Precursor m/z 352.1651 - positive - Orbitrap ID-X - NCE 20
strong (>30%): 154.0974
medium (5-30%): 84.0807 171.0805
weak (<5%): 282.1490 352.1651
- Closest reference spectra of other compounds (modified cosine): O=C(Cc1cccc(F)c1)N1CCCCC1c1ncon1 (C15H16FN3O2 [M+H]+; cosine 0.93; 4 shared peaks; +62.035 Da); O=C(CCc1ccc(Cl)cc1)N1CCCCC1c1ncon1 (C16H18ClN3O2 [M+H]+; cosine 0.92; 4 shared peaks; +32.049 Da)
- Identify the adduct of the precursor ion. [M+H]+
- What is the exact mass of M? 351.1583
- Formula: C20H21N3O3
- Any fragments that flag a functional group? 84.0807 = tetrahydropyridinium (piperidine type)
- SMILES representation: COc1ccc2cccc(CC(=O)N3CCCCC3c3ncon3)c2c1
